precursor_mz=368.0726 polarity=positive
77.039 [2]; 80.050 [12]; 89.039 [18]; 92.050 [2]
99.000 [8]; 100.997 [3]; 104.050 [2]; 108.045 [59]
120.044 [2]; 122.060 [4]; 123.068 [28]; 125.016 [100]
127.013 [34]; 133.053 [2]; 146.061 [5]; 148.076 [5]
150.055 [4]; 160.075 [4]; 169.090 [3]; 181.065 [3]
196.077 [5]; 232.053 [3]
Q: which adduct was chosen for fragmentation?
[M+H]+
Based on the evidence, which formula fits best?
C17H18ClNO4S
Which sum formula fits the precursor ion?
C17H19ClNO4S+
Q: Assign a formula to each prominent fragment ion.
125.016 C7H6Cl+; 123.068 C7H9NO+; 108.045 C6H6NO+
Identify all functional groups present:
amide, sulfone, methoxy, benzene ring, aryl chloride
Annotated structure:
COc1ccccc1NC(=O)C(C)S(=O)(=O)Cc1cccc(Cl)c1
Instrument:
Bruker timsTOF Pro 2
Which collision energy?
60 eV
Collision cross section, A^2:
172.1
